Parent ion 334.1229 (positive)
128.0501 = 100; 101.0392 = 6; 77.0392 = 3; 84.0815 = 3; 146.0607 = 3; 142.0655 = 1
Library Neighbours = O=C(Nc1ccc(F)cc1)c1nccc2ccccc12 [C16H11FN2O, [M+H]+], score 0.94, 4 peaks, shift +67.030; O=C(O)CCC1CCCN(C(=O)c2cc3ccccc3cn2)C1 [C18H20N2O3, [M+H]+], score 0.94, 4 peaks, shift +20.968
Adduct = [M+H]+
Neutral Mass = 333.1147
Formula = C16H19N3O3S
Smiles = CS(=O)(=O)N1CCC(CNC(=O)c2cc3ccccc3cn2)C1
Name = N-[(1-methanesulfonylpyrrolidin-3-yl)methyl]isoquinoline-3-carboxamide
Instrument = Bruker timsTOF Pro 2
Collision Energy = 60 eV
Ccs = 172.4
